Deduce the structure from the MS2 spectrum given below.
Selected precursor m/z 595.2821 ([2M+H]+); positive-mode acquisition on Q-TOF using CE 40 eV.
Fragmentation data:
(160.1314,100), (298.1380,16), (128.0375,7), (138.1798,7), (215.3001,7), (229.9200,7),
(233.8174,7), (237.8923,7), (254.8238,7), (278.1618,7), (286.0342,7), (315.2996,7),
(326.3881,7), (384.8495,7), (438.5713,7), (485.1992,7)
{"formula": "C15H20FNO4", "smiles": "COC(=O)C(CC(C)C)N(C)C(=O)c1ccc(O)c(F)c1"}
